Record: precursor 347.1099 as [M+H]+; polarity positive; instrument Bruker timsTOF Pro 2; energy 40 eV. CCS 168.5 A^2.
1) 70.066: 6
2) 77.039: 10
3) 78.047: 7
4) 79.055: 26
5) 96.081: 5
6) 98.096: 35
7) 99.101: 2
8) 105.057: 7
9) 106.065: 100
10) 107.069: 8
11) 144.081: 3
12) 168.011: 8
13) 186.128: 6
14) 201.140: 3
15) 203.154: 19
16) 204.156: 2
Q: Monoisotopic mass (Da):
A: 346.1021
Q: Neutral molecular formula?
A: C14H22N2O4S2
Q: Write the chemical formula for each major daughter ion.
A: 106.065 C7H8N+, 98.096 C6H12N+, 79.055 C6H7+
Q: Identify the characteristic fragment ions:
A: 77.039 = phenyl
Q: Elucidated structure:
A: CS(=O)(=O)Cc1cccc(NS(=O)(=O)N2CCCCCC2)c1
Q: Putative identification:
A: N-[3-(methanesulfonylmethyl)phenyl]azepane-1-sulfonamide
